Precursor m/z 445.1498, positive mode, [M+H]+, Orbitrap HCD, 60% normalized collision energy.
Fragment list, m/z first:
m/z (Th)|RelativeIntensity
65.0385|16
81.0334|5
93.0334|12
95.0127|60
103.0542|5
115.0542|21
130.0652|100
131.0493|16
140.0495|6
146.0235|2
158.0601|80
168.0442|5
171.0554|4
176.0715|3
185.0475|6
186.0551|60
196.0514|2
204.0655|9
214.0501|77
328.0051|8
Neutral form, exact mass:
444.1434
Formula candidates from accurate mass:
C20H24F3N2O4P (-0.1 ppm), C16H29F5O4S2 (-0.5 ppm), C24H20N4O5 (-1.9 ppm), C23H23F2N2O3P (+2.4 ppm); 137 CHNOPSFCl formulas within 5 ppm
Molecular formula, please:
C24H20N4O5
Note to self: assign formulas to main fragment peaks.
186.0551 C11H8NO2+, 158.0601 C10H8NO+, 130.0652 C9H8N+, 115.0542 C9H7+, 95.0127 C5H3O2+
Deduced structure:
CCCN1C(=O)COc2ccc(-c3noc(-c4cccc(NC(=O)c5ccco5)c4)n3)cc21
What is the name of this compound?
N-{3-[3-(3-OXO-4-PROPYL-3,4-DIHYDRO-2H-1,4-BENZOXAZIN-6-YL)-1,2,4-OXADIAZOL-5-YL]PHENYL}FURAN-2-CARBOXAMIDE
